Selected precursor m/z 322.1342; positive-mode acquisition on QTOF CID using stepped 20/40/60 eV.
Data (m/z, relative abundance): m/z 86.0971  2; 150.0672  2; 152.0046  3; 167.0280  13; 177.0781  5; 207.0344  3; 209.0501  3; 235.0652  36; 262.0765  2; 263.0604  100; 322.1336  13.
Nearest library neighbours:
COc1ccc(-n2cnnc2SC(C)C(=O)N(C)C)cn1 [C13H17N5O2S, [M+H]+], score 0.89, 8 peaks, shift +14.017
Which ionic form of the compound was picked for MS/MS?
[M+H]+
Formula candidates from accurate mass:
C10H22ClF2N3O4 (+0.7 ppm), C14H19N5O2S (+3.0 ppm), C11H23ClF3N3S (+5.0 ppm), C11H23N5O2S2 (-7.5 ppm), C13H18F3N3O3 (-9.7 ppm); 46 CHNOPSFCl formulas within 10 ppm
What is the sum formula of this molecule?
C14H19N5O2S
PRECURSOR_FORMULA:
C14H20N5O2S+
Top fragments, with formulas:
263.0604 C11H11N4O2S+, 235.0652 C10H11N4OS+, 207.0344 C8H7N4OS+, 177.0781 C8H9N4O+
For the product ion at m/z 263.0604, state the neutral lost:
C3H9N
Structure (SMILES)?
COc1ccc(-n2cnnc2SC(C)C(=O)NC(C)C)cn1
Molecule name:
2-{[4-(6-methoxypyridin-3-yl)-4H-1,2,4-triazol-3-yl]sulfanyl}-N-(propan-2-yl)propanamide
